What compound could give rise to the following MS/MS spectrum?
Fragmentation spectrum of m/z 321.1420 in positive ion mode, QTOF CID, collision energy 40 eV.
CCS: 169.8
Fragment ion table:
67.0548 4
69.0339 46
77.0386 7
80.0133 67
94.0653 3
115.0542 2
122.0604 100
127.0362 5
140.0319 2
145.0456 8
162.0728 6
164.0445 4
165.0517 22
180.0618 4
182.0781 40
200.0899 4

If [M+H]+ is correct, the neutral compound is 321.1420 - 1.0073 = 320.1347 Da.
46 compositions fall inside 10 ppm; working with C17H18F2N2O2 (+3.4 ppm; RDBE 9).
Breaking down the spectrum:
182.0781 C10H10F2N+, loss of C7H9NO2
165.0517 C10H7F2+, loss of C7H12N2O2
122.0604 C7H8NO+, loss of C10H11F2NO
80.0133 C4H2NO+, loss of C13H17F2NO
69.0339 C4H5O+, loss of C13H14F2N2O
Fragments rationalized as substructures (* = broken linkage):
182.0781 *C1CC(c2cc(F)ccc2F)N(*)C1
122.0604 *Cc1cnoc1C1CC1
80.0133 *Cc1cnoc1*
Compound: OC1CC(c2cc(F)ccc2F)N(Cc2cnoc2C2CC2)C1; Formula: C17H18F2N2O2
